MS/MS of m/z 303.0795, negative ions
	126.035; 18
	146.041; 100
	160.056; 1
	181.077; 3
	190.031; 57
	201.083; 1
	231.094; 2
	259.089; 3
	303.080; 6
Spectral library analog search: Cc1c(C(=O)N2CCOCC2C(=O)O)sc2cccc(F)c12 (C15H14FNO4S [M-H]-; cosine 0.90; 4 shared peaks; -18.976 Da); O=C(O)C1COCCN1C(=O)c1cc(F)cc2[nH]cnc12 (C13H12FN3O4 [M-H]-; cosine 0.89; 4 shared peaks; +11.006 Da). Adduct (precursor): [M-H]-. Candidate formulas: C9H19Cl2FN4O2 (-0.4 ppm), C16H17O4P (+1.1 ppm), C15H13FN2O4 (+2.8 ppm); 64 CHNOPSFCl formulas within 10 ppm. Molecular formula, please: C15H13FN2O4. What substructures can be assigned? carboxylic acid, amide, benzene ring, pyridine, morpholine, aryl fluoride. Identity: 4-(6-fluoroquinoline-8-carbonyl)morpholine-3-carboxylic acid. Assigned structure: O=C(O)C1COCCN1C(=O)c1cc(F)cc2cccnc12. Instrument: Bruker timsTOF Pro 2. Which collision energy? 20/40/60 eV combined. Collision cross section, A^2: 169.8.
